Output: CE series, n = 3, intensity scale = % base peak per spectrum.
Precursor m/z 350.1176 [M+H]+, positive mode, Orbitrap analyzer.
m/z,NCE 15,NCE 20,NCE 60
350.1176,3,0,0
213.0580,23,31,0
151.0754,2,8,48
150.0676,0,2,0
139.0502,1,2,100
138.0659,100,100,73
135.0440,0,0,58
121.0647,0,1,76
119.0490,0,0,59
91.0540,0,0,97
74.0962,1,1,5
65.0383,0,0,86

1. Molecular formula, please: C16H19N3O4S
2. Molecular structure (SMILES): COc1cc(C(C)NC(=O)c2ccc(C)nn2)ccc1S(C)(=O)=O
